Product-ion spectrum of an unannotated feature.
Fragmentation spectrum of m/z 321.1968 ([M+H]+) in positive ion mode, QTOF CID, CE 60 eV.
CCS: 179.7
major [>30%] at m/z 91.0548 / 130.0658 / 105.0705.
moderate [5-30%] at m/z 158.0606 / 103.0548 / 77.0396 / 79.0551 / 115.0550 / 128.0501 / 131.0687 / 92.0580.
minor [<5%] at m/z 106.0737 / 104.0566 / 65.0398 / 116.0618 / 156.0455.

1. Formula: C21H24N2O
2. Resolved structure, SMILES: CC(C)(C)C(NCc1cc2ccccc2[nH]c1=O)c1ccccc1
3. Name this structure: 3-{[(2,2-dimethyl-1-phenylpropyl)amino]methyl}-1,2-dihydroquinolin-2-one
